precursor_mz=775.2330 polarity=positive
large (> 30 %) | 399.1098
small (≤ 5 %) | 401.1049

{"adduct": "[2M+Na]+", "neutral_mass": "376.1205", "formula": "C17H20N4O4S", "fragments": "399.1098 C17H20N4NaO4S+", "instrument": "Bruker timsTOF Pro 2", "collision_energy": "40 eV", "ccs": "289.0"}
